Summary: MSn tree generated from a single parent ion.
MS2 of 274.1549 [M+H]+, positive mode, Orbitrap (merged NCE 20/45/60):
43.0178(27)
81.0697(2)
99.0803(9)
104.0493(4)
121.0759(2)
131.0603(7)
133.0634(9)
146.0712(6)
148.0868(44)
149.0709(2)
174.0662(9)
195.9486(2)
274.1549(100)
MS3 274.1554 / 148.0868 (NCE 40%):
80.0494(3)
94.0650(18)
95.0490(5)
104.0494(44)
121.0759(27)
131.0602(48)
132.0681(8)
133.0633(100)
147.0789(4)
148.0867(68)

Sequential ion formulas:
C15H20N3O2+, minus C7H10O2 gives C8H10N3+
So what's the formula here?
C15H19N3O2
Deduced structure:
C1(C)CC(C)C(C(=O)Nc2cc(C)c3cn[nH]c3c2)O1
